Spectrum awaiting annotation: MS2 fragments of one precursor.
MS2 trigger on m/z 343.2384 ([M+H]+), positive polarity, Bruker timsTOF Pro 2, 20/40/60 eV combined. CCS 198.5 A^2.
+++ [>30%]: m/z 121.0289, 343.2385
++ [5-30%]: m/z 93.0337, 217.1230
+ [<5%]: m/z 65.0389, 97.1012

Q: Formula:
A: C21H30N2O2
Q: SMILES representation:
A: c1cc(C(=O)N2CCC3CCC(C2)N3)ccc1OCC1CCCCC1
